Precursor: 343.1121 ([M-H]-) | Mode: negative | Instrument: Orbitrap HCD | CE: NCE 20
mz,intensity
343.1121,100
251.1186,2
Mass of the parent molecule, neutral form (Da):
344.1195
Chemical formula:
C18H20N2O3S
Suggested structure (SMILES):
CCS(=O)(=O)Nc1ccc2c(c1)CN(C(=O)c1ccccc1)CC2
